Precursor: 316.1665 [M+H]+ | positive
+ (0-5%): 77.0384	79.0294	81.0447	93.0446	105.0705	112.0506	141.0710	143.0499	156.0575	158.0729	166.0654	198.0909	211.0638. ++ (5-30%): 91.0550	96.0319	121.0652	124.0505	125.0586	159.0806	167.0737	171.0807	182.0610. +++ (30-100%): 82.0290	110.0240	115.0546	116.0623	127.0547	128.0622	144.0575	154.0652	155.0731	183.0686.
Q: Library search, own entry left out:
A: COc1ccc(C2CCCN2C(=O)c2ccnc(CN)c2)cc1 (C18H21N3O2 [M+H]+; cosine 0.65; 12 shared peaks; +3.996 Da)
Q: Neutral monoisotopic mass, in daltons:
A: 315.1583
Q: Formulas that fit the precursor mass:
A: C14H22FN3O4 (-0.7 ppm), C17H21N3O3 (+3.0 ppm), C14H25ClF3NO (+4.9 ppm), C9H25N5O5S (+5.0 ppm); 34 CHNOPSFCl formulas within 10 ppm
Q: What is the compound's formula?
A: C17H21N3O3
Q: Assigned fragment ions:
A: 155.0731 C11H9N+, 154.0652 C11H8N+, 144.0575 C8H6N3+, 128.0622 C10H8+, 127.0547 C10H7+, 116.0623 C9H8+, 115.0546 C9H7+, 82.0290 C4H4NO+
Q: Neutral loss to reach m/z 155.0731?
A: C6H13N2O3
Q: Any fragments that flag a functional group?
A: 91.0550 = benzyl/tropylium
Q: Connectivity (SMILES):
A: CCOc1cc(N2CC(O)CC2c2cccc(OC)c2)ncn1
Q: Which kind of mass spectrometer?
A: Bruker timsTOF Pro 2
Q: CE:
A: 60 eV
Q: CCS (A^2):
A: 172.2
